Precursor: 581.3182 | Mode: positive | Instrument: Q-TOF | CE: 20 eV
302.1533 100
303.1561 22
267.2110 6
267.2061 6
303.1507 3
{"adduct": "[2M+Na]+", "neutral_mass": "279.1635", "formula": "C16H22FNO2"}
